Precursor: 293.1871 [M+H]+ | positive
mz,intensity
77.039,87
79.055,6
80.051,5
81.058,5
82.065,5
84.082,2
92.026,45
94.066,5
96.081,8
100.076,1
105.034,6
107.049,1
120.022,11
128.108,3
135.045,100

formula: C16H24N2O3
precursor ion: C16H25N2O3+
diagnostic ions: 135.045 = methylenedioxybenzyl or methoxybenzoyl; 105.034 = benzoyl; 77.039 = phenyl
rdbe: 6
smiles: COc1ccccc1C(=O)N(C)CC1CC(OC)CN1C
instrument: Bruker timsTOF Pro 2
collision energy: 60 eV
ccs: 166.1
